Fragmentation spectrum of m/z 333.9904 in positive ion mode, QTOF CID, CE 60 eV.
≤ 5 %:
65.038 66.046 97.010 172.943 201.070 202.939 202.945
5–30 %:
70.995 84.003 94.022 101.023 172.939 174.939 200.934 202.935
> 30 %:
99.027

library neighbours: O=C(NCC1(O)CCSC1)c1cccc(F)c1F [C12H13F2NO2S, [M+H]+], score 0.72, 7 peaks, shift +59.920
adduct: [M+H]+
formula: C12H13BrFNO2S
fragments: 172.939 C6H3BrF+, 94.022 C6H3F+, 70.995 C3H3S+, 65.038 C5H5+
smiles: O=C(NCC1(O)CCSC1)c1cc(Br)ccc1F
